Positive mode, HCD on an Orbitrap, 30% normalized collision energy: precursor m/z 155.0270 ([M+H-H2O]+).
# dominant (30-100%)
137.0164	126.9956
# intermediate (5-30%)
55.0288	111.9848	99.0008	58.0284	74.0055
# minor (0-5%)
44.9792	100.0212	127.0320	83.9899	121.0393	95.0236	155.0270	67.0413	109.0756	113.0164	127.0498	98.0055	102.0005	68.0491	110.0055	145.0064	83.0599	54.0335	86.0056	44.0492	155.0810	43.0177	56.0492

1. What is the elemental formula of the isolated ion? C6H7N2OS+
2. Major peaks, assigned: 137.0164 C6H5N2S+; 127.0320 C5H7N2S+; 126.9956 C4H3N2OS+; 111.9848 C4H2NOS+; 99.0008 C3H3N2S+; 83.9899 C3H2NS+
3. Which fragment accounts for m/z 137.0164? C6H5N2S+
4. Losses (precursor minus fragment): H2O (water) to 137.0164; CO (carbon monoxide) to 127.0320; C2H4 (ethylene) to 126.9956
5. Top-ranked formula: C6H8N2O2S
6. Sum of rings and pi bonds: 4
7. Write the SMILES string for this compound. n1csc(NCC)c1C(=O)O
